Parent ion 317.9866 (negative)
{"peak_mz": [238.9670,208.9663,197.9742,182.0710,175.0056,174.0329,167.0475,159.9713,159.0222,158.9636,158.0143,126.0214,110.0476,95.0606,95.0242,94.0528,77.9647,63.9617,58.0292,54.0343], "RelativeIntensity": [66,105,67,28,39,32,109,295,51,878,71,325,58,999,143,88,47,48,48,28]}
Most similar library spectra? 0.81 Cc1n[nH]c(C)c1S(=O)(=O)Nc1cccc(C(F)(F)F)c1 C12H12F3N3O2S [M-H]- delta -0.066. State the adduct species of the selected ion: [M-H]-. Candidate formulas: C7HClF3N9O (-1.9 ppm), C12H6ClN5O2S (+2.5 ppm), C11H11Cl2N3O2S (-3.2 ppm), C10H2F5N5S (-3.9 ppm); 35 CHNOPSFCl formulas within 5 ppm. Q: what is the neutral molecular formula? C11H11Cl2N3O2S. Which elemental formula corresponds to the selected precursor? C11H10Cl2N3O2S-. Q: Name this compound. N-(3,4-dichlorophenyl)-1,3-dimethyl-1H-pyrazole-4-sulfonamide. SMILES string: Clc1ccc(NS(=O)(=O)c2cn(C)nc2C)cc1Cl. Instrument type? Orbitrap ID-X. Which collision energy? NCE 60%.
